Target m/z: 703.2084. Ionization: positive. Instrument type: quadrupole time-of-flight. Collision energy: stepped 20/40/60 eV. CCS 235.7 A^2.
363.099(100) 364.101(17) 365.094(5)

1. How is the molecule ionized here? [2M+Na]+
2. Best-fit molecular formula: C15H20N2O5S
3. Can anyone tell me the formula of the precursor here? C30H40N4NaO10S2+
